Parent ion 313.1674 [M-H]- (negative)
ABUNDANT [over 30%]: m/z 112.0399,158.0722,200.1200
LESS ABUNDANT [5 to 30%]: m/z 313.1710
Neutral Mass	314.1743
Candidate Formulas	C17H22N4O2 (+1.3 ppm), C12H22F4N4O (+5.4 ppm), C11H24F2N4O4 (-6.0 ppm), C12H28FN2O4P (-7.6 ppm), C13H28ClFN2O3 (-8.2 ppm); 29 CHNOPSFCl formulas within 10 ppm
Formula	C17H22N4O2
Precursor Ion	C17H21N4O2-
Fragments	200.1200 C12H14N3-; 158.0722 C9H8N3-; 112.0399 C5H6NO2-
Groups	alcohol; urea; benzene ring; pyrazole
Smiles	CC(C)n1nc(-c2ccccc2)cc1NC(=O)NC1(CO)CC1
Instrument	Bruker timsTOF Pro 2
Collision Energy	20 eV
Ccs	195.8
